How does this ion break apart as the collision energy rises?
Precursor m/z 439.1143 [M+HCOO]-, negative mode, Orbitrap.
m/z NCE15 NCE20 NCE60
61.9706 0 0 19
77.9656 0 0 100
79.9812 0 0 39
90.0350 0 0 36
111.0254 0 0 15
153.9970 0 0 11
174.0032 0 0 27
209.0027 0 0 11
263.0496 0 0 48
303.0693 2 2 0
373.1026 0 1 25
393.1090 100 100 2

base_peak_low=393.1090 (C19H19F2N2O3S-); base_peak_high=77.9656 (NO2S-)
{"formula": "C19H20F2N2O3S", "smiles": "NS(=O)(=O)c1cc(C(=O)N2CCCCC2Cc2ccc(F)cc2)ccc1F"}
